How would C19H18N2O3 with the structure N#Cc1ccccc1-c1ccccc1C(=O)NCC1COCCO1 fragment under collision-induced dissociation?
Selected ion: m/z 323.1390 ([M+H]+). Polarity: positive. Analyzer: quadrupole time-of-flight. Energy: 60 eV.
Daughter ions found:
150.047  4 | 151.055  100 | 176.050  4 | 177.058  36 | 178.066  45 | 206.061  3
CCS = 170.2
